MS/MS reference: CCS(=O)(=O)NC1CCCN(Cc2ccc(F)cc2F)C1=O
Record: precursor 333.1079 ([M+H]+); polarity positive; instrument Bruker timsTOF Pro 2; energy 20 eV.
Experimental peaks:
intense (above 30% of base peak): 127.0359	333.1088. moderate (5-30%): 239.0999	241.1153. faint (below 5%): 196.0939	287.0667	315.0983.
CCS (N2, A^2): 171.0
